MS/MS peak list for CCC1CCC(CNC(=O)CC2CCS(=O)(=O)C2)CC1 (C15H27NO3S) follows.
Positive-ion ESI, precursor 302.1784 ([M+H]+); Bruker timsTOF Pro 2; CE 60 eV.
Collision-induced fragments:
w (0-5%): 97.0113 [C5H5S+],67.0551 [C5H7+],81.0702 [C6H9+] | m (5-30%): 83.0863 [C6H11+],69.0705 [C5H9+],95.0859 [C7H11+],98.0604 [C5H8NO+] | s (30-100%): 84.0452 [C4H6NO+],133.0325 [C5H9O2S+],208.1701 [C13H22NO+]
CCS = 177.3
